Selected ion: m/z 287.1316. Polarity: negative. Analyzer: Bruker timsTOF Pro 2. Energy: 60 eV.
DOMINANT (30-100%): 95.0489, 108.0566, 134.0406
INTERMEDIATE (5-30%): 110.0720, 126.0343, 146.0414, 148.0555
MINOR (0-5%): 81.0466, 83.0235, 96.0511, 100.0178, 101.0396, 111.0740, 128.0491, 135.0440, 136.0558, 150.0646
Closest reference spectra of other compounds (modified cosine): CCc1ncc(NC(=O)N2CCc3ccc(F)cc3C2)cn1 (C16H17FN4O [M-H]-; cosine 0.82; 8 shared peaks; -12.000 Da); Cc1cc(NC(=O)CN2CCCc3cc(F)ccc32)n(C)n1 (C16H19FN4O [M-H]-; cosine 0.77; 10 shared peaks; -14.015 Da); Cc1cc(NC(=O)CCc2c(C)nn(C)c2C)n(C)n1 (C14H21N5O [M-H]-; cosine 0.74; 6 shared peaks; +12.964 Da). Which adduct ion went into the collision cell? [M-H]-. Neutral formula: C15H17FN4O. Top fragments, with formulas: 148.0555 C9H7FN-, 146.0414 C9H5FN-, 134.0406 C8H5FN-, 110.0720 C5H8N3-, 108.0566 C5H6N3-. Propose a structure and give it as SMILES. C(=O)(CN1CCc2ccc(F)cc21)Nc1cc(C)nn1C.
